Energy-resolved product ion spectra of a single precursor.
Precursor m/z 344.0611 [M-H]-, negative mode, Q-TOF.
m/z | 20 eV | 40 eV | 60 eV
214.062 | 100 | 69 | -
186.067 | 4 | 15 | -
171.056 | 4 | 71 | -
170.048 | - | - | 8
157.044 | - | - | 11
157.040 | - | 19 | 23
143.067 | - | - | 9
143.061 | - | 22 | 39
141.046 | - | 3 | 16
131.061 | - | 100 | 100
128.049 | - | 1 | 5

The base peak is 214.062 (C11H8N3O2-) when the collision energy is low and 131.061 (C8H7N2-) when it is high.
1. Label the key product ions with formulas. 214.062 C11H8N3O2-; 186.067 C10H8N3O-; 171.056 C10H7N2O-; 157.040 C9H5N2O-; 143.061 C9H7N2-; 141.046 C9H5N2-; 131.061 C8H7N2-
2. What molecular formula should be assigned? C17H13ClFN3O2
3. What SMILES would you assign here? O=C(CNC(=O)c1c(F)cccc1Cl)Nc1cccc2[nH]ccc12
4. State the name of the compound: 2-[(2-chloro-6-fluorophenyl)formamido]-N-(1H-indol-4-yl)acetamide
